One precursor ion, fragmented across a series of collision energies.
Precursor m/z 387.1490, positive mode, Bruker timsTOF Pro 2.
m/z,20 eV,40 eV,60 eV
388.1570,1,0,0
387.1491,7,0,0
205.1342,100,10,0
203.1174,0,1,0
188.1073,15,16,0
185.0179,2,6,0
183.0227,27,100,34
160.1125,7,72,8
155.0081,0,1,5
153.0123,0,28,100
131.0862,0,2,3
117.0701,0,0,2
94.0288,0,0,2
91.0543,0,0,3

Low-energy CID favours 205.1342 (C12H17N2O+), whereas high-energy CID favours 153.0123 (C6H5N2OS+).
Question: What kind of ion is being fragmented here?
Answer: [M+H]+
Question: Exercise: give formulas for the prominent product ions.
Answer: 205.1342 C12H17N2O+, 188.1073 C12H14NO+, 160.1125 C11H14N+, 153.0123 C6H5N2OS+
Question: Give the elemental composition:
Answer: C19H22N4O3S
Question: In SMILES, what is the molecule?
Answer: C1CN(C(=O)Nc2nc3c(s2)COCC3)CCC1(C(N)=O)c1ccccc1
